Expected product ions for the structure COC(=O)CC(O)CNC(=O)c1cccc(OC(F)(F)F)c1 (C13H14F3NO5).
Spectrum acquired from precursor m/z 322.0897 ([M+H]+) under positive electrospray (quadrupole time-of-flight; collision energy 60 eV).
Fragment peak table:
strong (>30%): 95.029
medium (5-30%): 161.022 [C7H4F3O+] 75.023 [C6H3+] 189.016 [C8H4F3O2+] 74.015 [C6H2+]
weak (<5%): 113.041 133.026 [C6H4F3+] 92.026 [C6H4O+]
